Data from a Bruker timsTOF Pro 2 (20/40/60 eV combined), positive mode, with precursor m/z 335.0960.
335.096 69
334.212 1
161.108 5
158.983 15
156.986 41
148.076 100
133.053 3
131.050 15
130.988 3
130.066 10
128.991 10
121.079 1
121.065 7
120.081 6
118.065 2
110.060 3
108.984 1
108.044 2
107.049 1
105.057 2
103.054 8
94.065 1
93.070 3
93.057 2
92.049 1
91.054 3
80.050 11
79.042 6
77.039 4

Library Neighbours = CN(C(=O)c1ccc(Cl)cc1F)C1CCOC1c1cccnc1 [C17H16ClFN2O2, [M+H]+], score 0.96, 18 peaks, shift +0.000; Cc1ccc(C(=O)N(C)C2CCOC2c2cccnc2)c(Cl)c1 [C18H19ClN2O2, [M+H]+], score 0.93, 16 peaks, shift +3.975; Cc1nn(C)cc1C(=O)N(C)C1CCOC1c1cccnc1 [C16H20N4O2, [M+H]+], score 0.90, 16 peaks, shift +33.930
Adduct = [M+H]+
Formula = C17H16ClFN2O2
Rdbe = 10
Smiles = CN(C(=O)c1ccc(F)cc1Cl)C1CCOC1c1cccnc1
